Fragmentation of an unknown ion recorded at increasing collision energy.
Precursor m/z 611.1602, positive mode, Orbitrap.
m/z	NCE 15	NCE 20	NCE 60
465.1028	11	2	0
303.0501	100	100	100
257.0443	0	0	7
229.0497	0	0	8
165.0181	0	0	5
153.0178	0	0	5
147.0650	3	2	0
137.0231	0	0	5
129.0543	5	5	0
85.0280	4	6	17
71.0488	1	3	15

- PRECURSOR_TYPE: [M+H]+
- Suggest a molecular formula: C27H30O16
- What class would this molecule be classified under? Flavonoid glycosides
- Pathway, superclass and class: Shikimates and Phenylpropanoids > Flavonoids > Flavonols
- Annotated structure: CC1OC(OCC2OC(Oc3c(-c4ccc(O)c(O)c4)oc4cc(O)cc(O)c4c3=O)C(O)C(O)C2O)C(O)C(O)C1O
